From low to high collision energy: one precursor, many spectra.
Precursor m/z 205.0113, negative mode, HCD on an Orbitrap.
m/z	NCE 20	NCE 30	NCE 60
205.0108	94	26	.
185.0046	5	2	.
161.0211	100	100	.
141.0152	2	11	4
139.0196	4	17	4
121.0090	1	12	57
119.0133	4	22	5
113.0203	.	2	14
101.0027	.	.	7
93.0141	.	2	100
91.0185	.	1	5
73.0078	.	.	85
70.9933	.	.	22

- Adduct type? [M-H]-
- From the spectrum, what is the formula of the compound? C8H5F3O3
- Putative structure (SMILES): O=C(O)c1ccc(C(F)(F)F)c(O)c1
